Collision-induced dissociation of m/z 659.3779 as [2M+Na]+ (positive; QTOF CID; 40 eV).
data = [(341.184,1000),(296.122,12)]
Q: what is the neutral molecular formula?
C18H26N2O3
MS2 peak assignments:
341.184 C18H26N2NaO3+
